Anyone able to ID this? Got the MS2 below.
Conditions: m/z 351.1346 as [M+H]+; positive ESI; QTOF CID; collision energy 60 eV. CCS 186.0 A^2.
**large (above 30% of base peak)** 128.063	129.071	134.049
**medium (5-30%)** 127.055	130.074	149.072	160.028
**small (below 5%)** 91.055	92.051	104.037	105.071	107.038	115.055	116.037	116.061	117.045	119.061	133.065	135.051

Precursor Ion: C20H19N2O4+
Fragments: 160.028 C8H4N2O2+; 134.049 C7H6N2O+; 129.071 C10H9+; 128.063 C10H8+; 127.055 C10H7+
Diagnostic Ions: 91.055 = benzyl/tropylium
Formula: C20H18N2O4
Rdbe: 13
Groups: carboxylic acid, amide, methoxy, nitrile, benzene ring
Smiles: COc1ccc(C#N)cc1NC(=O)CC1(C(=O)O)Cc2ccccc2C1
